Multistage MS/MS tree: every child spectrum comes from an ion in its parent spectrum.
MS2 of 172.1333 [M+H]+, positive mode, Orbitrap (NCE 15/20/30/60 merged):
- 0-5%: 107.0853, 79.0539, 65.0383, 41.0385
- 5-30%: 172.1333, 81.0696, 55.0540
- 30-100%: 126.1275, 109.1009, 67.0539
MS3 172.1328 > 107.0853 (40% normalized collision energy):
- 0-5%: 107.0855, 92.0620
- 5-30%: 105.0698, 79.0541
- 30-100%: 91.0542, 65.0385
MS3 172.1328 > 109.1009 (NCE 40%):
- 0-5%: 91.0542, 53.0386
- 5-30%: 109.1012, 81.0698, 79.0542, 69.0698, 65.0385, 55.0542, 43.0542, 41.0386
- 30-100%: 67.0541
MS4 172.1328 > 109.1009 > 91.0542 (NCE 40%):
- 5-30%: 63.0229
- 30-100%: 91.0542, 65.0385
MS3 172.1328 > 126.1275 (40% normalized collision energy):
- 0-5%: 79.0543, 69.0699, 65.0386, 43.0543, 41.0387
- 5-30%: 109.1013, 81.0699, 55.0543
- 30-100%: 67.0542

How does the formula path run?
C9H18NO2+ -(CH7NO2)-> C8H11+
C9H18NO2+ -(CH5NO2)-> C8H13+ -(CH6)-> C7H7+
C9H18NO2+ -(CH2O2)-> C8H16N+
{"formula": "C9H17NO2", "smiles": "CC1CCCC(C(N)C(=O)O)C1"}
